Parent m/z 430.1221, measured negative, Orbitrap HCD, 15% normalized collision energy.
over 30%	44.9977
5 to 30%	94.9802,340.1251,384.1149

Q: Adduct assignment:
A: [M+HCOO]-
Q: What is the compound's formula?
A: C20H17F2N3O3
Q: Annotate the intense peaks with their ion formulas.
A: 384.1149 C20H16F2N3O3-, 340.1251 C19H16F2N3O-, 44.9977 CHO2-
Q: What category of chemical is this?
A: Quinolines and derivatives / Phenylquinolines
Q: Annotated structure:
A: O=C(O)c1cn(-c2ccc(F)cc2)c2cc(N3CCNCC3)c(F)cc2c1=O
Q: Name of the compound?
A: Sarafloxacin
